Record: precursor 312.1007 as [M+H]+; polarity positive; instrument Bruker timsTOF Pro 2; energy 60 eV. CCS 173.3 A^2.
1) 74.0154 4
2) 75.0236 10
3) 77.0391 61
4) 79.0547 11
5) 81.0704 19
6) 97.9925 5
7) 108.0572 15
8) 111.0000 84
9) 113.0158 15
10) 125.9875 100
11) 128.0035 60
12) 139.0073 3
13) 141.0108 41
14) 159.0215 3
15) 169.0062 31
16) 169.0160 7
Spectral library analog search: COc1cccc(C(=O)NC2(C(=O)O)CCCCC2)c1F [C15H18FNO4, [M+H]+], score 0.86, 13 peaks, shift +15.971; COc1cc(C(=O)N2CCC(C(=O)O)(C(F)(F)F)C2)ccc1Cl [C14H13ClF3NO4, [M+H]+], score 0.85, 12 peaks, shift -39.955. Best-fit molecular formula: C15H18ClNO4. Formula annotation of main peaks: 169.0062 C8H6ClO2+; 141.0108 C7H6ClO+; 128.0035 C6H5ClO+; 125.9875 C6H3ClO+; 113.0158 C6H6Cl+; 111.0000 C6H4Cl+; 81.0704 C6H9+; 77.0391 C6H5+. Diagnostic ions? 77.0391 = phenyl. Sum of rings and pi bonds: 7. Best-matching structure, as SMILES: COc1cc(C(=O)NC2CCC(C(=O)O)CC2)ccc1Cl.
